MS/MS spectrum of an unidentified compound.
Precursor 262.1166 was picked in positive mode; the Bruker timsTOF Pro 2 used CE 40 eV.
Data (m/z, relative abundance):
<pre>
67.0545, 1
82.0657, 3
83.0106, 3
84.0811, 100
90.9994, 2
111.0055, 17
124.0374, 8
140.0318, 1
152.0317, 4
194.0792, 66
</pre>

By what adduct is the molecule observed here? [M+H]+. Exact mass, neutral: 261.1089. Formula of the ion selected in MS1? C11H15F3N3O+. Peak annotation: 194.0792 C8H11F3NO+, 152.0317 C5H5F3NO+, 124.0374 C4H5F3N+, 111.0055 C3H2F3O+, 84.0811 C5H10N+. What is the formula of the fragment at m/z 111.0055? C3H2F3O+. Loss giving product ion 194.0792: C3H4N2. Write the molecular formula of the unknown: C11H14F3N3O. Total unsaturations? 5. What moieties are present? amide; pyrrolidine; pyrazole; trifluoromethyl. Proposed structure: O=C(CC(F)(F)F)N1CCCC1Cn1cccn1.
